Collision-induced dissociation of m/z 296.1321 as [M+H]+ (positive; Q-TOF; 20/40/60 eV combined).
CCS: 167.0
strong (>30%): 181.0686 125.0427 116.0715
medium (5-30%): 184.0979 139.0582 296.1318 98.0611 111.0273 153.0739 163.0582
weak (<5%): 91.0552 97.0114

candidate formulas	C15H19ClFN3 (-1.1 ppm), C15H21NO3S (+2.1 ppm), C10H16F3N5O2 (-2.7 ppm), C16H14FN5 (+5.1 ppm); 20 CHNOPSFCl formulas within 10 ppm
formula	C15H21NO3S
groups	carboxylic acid; amide; pyrrolidine; thiophene
smiles	Cc1cc(CCCC(=O)N2CCC(C(=O)O)C2)c(C)s1
